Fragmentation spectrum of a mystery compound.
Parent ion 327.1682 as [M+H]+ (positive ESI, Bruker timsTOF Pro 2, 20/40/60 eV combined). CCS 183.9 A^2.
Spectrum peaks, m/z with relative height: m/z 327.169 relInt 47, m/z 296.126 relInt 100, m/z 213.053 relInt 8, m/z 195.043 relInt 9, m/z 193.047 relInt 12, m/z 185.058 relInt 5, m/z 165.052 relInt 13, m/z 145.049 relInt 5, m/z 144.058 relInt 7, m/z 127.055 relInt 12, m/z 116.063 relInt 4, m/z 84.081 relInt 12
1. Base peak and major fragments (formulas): 296.126 C16H17F3NO+; 193.047 C11H7F2O+; 84.081 C5H10N+
2. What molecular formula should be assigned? C17H21F3N2O
3. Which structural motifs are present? amide; secondary amine; benzene ring; pyrrolidine; trifluoromethyl
4. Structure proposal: CNCC1CCCN1C(=O)C1CC1c1ccc(C(F)(F)F)cc1
5. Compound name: methyl[(1-{2-[4-(trifluoromethyl)phenyl]cyclopropanecarbonyl}pyrrolidin-2-yl)methyl]amine
